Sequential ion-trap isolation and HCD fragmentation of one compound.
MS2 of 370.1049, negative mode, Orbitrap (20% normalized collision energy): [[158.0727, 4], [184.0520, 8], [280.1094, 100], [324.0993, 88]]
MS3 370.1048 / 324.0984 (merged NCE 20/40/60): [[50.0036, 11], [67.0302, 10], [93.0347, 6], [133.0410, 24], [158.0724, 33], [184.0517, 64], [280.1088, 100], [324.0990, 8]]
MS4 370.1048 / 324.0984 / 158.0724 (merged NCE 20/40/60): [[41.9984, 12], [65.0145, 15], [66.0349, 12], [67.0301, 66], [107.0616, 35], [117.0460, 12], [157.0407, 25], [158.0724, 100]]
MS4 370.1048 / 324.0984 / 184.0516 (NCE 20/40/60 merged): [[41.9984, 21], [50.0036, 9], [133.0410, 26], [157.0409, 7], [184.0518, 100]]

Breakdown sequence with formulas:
C18H16N3O6-, minus CH2O2 gives C17H14N3O4-, minus C8H6O4 gives C9H8N3-
C18H16N3O6-, minus CH2O2 gives C17H14N3O4-, minus C7H8O3 gives C10H6N3O-
adduct: [M+HCOO]-
formula: C17H15N3O4
smiles: Cc1ccc(CC(=O)Nc2cccc(-n3ccc(C(=O)O)n3)c2)o1
